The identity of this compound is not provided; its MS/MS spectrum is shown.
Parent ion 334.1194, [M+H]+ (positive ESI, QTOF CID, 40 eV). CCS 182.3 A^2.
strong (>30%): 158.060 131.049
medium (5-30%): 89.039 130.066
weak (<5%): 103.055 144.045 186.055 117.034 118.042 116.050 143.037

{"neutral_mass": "333.1113", "formula": "C19H15N3O3", "smiles": "COc1ccccc1-c1noc(-c2cc3ccccc3c(=O)n2C)n1"}
